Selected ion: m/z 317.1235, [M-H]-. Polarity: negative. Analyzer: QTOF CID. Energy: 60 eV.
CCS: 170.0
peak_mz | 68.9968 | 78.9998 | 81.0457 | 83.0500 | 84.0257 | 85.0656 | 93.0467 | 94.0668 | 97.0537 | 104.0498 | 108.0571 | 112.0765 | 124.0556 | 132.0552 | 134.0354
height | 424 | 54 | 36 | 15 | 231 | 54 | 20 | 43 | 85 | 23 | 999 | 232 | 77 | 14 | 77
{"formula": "C13H17F3N4O2", "smiles": "Cc1nnccc1NC(=O)N1CC(C(F)(F)F)OC(C)(C)C1"}
